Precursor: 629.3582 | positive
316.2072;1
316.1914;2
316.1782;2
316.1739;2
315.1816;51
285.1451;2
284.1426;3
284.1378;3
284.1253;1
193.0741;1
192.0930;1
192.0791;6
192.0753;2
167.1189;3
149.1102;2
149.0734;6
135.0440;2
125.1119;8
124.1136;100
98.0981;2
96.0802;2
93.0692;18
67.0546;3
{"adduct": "[2M+H]+", "formula": "C17H22N4O2", "precursor_ion": "C34H45N8O4+", "fragments": "315.1816 C17H23N4O2+, 284.1378 C16H18N3O2+, 124.1136 C8H14N+, 93.0692 C7H9+", "smiles": "COc1ccc(-c2nnc(NC3CC4CCC(C3)N4C)o2)cc1", "instrument": "Bruker timsTOF Pro 2", "collision_energy": "60 eV", "ccs": "272.3"}
